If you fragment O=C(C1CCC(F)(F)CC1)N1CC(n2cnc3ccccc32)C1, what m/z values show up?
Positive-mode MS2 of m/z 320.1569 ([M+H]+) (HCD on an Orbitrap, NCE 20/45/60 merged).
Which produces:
#m/z	relative abundance	label
320.157	1.00	C17H20F2N3O+
56.049	0.52	C3H6N+
99.060	0.50	C6H8F+
79.054	0.11	C6H7+
119.060	0.08	C7H7N2+
145.076	0.05	C9H9N2+
147.061	0.02	C7H9F2O+
